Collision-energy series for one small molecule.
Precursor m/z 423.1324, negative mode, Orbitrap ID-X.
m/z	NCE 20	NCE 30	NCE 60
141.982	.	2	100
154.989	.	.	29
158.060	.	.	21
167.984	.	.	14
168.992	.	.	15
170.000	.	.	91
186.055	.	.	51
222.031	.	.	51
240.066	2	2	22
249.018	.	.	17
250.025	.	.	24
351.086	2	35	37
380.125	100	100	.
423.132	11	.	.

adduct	[M-H]-
fragments	380.125 C19H23ClNO5-, 240.066 C14H10NO3-
formula	C20H25ClN2O6
smiles	CCOc1cc(C2NC(=O)N(C)C(C)=C2C(=O)OCC2CCCO2)cc(Cl)c1O
